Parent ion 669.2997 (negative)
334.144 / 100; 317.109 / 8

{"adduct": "[2M-H]-", "formula": "C18H22FNO4", "rdbe": "8", "instrument": "Bruker timsTOF Pro 2", "collision_energy": "stepped 20/40/60 eV", "ccs": "247.8"}
